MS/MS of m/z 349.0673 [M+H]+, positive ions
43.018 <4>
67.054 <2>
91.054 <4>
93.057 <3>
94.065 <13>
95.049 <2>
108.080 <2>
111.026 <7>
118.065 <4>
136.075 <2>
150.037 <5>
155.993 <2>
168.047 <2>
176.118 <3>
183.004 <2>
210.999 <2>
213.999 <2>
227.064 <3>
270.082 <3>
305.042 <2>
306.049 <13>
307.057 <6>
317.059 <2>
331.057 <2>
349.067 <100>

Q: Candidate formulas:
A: C16H16N2O3S2 (-0.6 ppm), C11H17ClN6OS2 (+1.9 ppm), C9H19ClFN4O3PS (+3.5 ppm), C9H14F2N2O10 (-4.7 ppm); 64 CHNOPSFCl formulas within 5 ppm
Q: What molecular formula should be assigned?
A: C16H16N2O3S2
Q: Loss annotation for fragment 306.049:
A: C2H3O
Q: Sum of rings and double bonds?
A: 10
Q: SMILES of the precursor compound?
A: Cc1cc(-c2csc(Nc3ccc(S(C)(=O)=O)cc3)n2)c(C)o1
Q: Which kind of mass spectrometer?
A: Orbitrap ID-X
Q: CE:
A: NCE 20/45/60 merged
